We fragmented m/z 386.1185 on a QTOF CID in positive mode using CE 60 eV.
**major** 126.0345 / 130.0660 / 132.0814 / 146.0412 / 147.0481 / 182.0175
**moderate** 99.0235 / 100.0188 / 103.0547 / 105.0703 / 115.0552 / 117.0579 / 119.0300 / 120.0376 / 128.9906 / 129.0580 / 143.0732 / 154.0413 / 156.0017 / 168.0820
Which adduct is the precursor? [M+H]+. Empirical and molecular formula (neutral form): C19H17ClFN5O. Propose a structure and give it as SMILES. NC(=O)C1Cc2ccccc2CN1Cc1cn(-c2ccc(F)c(Cl)c2)nn1. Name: 2-{[1-(3-chloro-4-fluorophenyl)-1H-1,2,3-triazol-4-yl]methyl}-1,2,3,4-tetrahydroisoquinoline-3-carboxamide.
